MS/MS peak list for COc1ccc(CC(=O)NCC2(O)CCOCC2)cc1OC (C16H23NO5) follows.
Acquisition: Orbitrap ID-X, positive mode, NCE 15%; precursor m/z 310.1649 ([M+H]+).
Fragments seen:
below 5%: 84.081 [C5H10N+]	151.076 [C9H11O2+]	274.144 [C16H20NO3+]	310.165 [C16H24NO5+] | 5-30%: 96.081 [C6H10N+]	97.065 [C6H9O+]	114.091 [C6H12NO+]	196.097 [C10H14NO3+]	262.144 [C15H20NO3+] | above 30% of base peak: 292.154 [C16H22NO4+]
